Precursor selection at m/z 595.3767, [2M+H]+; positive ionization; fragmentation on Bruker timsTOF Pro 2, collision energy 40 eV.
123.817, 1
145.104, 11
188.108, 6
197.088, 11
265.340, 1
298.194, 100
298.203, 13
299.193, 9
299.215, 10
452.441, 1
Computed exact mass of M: 297.1841
Suggest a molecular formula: C18H23N3O
Compound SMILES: CCC1c2ccccc2CCN1C(=O)c1c(C)nn(C)c1C
